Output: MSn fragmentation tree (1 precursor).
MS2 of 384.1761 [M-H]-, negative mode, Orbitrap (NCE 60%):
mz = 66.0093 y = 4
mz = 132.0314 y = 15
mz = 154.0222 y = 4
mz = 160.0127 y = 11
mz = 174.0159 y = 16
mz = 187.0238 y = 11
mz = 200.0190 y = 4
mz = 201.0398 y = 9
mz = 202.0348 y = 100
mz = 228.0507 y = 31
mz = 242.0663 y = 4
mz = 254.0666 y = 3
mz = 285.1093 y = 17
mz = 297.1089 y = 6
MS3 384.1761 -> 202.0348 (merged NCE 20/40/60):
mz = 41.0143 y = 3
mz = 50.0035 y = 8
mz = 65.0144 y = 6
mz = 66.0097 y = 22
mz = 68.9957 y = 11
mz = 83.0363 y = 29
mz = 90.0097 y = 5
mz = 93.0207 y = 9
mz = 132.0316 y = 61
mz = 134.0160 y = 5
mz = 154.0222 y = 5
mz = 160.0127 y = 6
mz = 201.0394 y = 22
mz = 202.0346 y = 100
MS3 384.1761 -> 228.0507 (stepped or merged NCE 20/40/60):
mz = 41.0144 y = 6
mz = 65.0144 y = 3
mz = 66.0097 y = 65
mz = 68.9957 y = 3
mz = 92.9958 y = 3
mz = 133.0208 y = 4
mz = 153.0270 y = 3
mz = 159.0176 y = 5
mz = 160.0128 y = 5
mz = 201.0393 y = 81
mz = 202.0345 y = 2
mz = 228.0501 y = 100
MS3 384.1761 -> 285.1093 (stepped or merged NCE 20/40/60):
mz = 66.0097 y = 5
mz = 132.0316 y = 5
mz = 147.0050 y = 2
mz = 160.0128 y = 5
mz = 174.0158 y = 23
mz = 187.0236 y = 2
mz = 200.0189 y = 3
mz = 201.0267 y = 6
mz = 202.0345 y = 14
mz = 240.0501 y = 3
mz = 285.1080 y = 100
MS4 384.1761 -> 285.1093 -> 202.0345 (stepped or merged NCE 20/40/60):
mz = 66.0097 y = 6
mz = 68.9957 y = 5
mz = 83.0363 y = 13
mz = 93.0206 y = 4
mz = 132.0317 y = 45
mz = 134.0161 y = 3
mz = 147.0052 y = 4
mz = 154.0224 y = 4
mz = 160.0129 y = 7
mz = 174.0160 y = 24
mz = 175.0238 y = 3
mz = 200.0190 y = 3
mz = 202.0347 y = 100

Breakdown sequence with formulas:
C16H21F3N7O- -(C10H18N2O)-> C6H3F3N5-
C16H21F3N7O- -(C8H16N2O)-> C8H5F3N5-
C16H21F3N7O- -(C5H9NO)-> C11H12F3N6- -(C5H9N)-> C6H3F3N5-
Molecular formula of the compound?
C16H22F3N7O
Give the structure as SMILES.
CCCNC(=O)CN1CCC(Nc2cc(C(F)(F)F)nc3ncnn23)CC1
